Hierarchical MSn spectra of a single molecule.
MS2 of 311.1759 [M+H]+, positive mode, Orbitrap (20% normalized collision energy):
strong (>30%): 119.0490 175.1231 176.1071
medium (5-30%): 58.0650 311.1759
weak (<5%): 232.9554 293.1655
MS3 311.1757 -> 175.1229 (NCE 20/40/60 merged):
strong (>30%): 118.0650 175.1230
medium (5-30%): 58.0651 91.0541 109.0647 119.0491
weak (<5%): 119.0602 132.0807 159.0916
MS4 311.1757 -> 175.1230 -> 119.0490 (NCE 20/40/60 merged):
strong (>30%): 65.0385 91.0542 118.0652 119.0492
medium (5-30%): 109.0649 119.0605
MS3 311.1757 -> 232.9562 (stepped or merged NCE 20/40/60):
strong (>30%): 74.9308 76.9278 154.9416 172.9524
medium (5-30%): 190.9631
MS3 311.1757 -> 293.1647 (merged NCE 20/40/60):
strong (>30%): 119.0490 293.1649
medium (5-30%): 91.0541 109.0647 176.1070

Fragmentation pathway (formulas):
C19H23N2O2+ -(C8H8O2)-> C11H15N2+
C19H23N2O2+ -(H2O)-> C19H21N2O+
Q: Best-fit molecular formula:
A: C19H22N2O2
Q: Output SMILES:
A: c1(C(=O)NCC(C)NC(=O)c2cccc(C)c2)cccc(C)c1
